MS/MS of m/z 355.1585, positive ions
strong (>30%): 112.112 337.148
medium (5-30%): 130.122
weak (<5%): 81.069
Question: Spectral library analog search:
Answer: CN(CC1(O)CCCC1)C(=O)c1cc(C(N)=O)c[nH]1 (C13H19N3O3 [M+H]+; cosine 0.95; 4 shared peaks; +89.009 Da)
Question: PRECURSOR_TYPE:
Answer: [M+H]+
Question: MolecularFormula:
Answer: C18H24ClFN2O2
Question: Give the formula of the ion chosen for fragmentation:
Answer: C18H25ClFN2O2+
Question: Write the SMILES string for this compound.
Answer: CN(CC1(O)CCCC1)C(=O)NC1CC(c2ccc(F)c(Cl)c2)C1
Question: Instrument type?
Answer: Orbitrap ID-X
Question: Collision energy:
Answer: NCE 20%
